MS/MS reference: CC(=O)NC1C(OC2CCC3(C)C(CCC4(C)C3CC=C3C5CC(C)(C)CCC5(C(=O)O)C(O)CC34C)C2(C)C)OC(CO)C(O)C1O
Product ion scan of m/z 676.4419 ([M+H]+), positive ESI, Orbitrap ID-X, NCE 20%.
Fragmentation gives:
peak 204.0871 1.000 C8H14NO5+
peak 222.0979 0.190 C8H16NO6+
peak 186.0766 0.183 C8H12NO4+
peak 168.0660 0.083 C8H10NO3+
peak 138.0554 0.061 C7H8NO2+
peak 409.3470 0.031 C29H45O+
peak 126.0552 0.024 C6H8NO2+
